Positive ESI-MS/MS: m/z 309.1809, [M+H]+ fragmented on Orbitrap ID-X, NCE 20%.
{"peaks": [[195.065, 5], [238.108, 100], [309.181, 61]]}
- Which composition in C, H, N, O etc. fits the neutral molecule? C16H24N2O4
- Ion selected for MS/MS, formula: C16H25N2O4+
- What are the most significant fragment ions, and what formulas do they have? 238.108 C12H16NO4+; 195.065 C10H11O4+
- Functional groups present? amide; methoxy; tertiary amine; benzene ring; pyrrolidine
- Structure, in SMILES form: COc1cc(C(=O)NCCN2CCCC2)cc(OC)c1OC
